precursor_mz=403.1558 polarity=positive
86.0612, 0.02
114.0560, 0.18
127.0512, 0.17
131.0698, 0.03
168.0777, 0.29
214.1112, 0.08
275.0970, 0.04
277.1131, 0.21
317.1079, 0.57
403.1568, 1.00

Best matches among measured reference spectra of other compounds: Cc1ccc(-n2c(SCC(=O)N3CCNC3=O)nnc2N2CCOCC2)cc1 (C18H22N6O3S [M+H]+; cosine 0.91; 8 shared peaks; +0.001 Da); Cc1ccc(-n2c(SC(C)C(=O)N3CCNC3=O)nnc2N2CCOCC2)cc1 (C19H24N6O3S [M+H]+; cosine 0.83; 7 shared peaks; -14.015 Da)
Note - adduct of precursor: [M+H]+
Exact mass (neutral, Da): 402.1474
Formula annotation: C18H22N6O3S
Can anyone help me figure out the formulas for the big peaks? 317.1079 C15H17N4O2S+; 277.1131 C13H17N4OS+; 275.0970 C13H15N4OS+; 127.0512 C5H7N2O2+; 114.0560 C5H8NO2+
Can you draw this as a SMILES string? Cc1ccccc1-n1c(SCC(=O)N2CCNC2=O)nnc1N1CCOCC1
MS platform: Bruker timsTOF Pro 2
Collision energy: 20/40/60 eV combined
CCS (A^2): 194.8
